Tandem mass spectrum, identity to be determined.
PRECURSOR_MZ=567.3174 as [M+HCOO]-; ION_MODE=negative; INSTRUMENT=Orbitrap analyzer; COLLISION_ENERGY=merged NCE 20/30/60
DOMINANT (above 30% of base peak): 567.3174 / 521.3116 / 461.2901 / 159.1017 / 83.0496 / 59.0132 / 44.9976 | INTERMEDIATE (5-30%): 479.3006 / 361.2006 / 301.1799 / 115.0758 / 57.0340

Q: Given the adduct [M+HCOO]-, what is the neutral mass? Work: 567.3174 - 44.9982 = 522.3192 Da.
Mass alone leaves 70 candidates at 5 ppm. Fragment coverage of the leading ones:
C29H46O8 -0.1 ppm, 100%
C30H50O3S2 -1.8 ppm, 100%
C30H42N4O4 -2.7 ppm, 100%
Tied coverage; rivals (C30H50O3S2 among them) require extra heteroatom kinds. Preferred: C29H46O8, -0.1 ppm, RDBE 7.
Observed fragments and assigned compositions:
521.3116 C29H45O8-, loss of formic acid from the adduct (CH2O2)
461.2901 C27H41O6-, loss of C3H6O4
159.1017 C8H15O3-, loss of C22H32O7
115.0758 C6H11O2-, loss of C24H36O8
83.0496 C5H7O-, loss of C25H40O9
59.0132 C2H3O2-, loss of C28H44O8; acetate or sugar cross-ring ion
44.9976 CHO2-, loss of C29H46O8
Bond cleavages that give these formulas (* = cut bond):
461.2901 *C1CC2C(=O)C=C3C(CCC4(C)C(C(C)(O)C(O)CCC(C)(C)O)CCC34O)C2(C)CC1O
159.1017 *C(C)(O)C(O)CCC(C)(C)O
115.0758 *C(O)CCC(C)(C)O
59.0132 *OC(C)=O
Identification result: 3-O-Acetyl-20-hydroxyecdysone (C29H46O8) with SMILES CC(=O)OC1CC2C(=O)C=C3C(CCC4(C)C(C(C)(O)C(O)CCC(C)(C)O)CCC34O)C2(C)CC1O.
Superclass/class: Lipids and lipid-like molecules / Steroids and steroid derivatives
Q: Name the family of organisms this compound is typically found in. Asteraceae
